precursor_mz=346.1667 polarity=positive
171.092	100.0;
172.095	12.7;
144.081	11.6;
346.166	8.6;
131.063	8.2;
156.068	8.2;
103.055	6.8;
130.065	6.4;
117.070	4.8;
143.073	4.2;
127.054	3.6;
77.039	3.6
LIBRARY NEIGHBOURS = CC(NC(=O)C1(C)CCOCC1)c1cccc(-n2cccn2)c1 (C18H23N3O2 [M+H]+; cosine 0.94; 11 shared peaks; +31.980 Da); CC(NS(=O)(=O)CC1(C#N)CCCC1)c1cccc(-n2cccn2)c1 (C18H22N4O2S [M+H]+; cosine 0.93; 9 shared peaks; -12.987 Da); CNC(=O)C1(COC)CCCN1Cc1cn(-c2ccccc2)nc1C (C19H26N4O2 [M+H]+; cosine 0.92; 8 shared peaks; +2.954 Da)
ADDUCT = [M+H]+
FORMULA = C20H19N5O
DIAGNOSTIC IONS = 77.039 = phenyl
GROUPS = amide, aniline nitrogen, nitrile, benzene ring, pyrazole
SMILES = CC(NC(=O)CNc1ccc(C#N)cc1)c1cccc(-n2cccn2)c1
NAME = 2-[(4-cyanophenyl)amino]-N-{1-[3-(1H-pyrazol-1-yl)phenyl]ethyl}acetamide
INSTRUMENT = Bruker timsTOF Pro 2
COLLISION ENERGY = 20/40/60 eV combined
CCS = 176.3
